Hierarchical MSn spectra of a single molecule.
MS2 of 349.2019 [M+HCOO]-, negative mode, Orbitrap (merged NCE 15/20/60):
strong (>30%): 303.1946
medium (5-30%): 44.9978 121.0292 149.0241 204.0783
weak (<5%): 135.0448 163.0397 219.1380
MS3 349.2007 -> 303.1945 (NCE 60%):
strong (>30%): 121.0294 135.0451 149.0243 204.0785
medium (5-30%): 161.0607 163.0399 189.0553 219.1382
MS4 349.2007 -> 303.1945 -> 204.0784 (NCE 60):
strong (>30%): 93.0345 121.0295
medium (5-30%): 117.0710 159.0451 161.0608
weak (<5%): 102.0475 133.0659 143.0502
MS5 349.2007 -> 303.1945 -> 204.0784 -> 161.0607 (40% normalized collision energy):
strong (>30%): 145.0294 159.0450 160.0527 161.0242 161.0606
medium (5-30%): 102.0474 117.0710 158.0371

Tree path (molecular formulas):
C20H29O5- -(CH2O2)-> C19H27O3- -(C7H15)-> C12H12O3- -(C2H3O)-> C10H9O2-
Give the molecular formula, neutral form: C19H28O3
Predicted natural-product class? Polyketides; Aromatic polyketides
Propose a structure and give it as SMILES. CCCCCCCc1c(O)cc(CC=C(C)C)c(O)c1C=O
Common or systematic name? Flavoglaucin
